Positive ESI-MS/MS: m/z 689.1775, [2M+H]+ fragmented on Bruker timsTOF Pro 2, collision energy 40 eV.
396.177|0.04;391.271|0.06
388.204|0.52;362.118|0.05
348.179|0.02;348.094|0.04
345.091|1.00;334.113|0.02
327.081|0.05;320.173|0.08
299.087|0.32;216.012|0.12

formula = C14H17FN2O5S
smiles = CC1(C(=O)O)CCCN1C(=O)c1ccc(F)c(NS(C)(=O)=O)c1
